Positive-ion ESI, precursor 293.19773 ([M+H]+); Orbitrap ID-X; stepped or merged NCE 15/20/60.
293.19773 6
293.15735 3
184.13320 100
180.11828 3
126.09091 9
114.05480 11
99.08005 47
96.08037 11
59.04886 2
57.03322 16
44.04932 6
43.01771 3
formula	C15H24N4O2
smiles	CC(Cn1cc(C2CC2)nn1)NC(=O)C1(C)CCCOC1
